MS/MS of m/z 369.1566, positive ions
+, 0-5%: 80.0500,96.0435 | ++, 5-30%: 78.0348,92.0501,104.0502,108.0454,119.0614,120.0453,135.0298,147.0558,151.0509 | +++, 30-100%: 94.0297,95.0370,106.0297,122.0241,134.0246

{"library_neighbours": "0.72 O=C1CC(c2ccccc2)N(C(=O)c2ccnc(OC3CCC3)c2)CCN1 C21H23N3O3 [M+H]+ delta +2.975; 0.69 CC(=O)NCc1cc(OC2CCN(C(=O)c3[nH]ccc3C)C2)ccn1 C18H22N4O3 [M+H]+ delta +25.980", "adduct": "[M+H]+", "candidate_formulas": "C12H26ClN6O3P (+0.2 ppm), C19H20N4O4 (+2.4 ppm), C21H27Cl2F (+5.3 ppm), C21H24ClF3 (-6.9 ppm), C17H19F3N4O2 (+9.0 ppm); 82 CHNOPSFCl formulas within 10 ppm", "formula": "C19H20N4O4", "fragments": "134.0246 C7H4NO2+; 106.0297 C6H4NO+; 94.0297 C5H4NO+", "smiles": "NC(=O)c1ncoc1C1C2CC1N(C(=O)c1ccnc(OC3CCC3)c1)C2", "instrument": "Bruker timsTOF Pro 2", "collision_energy": "60 eV", "ccs": "183.2"}
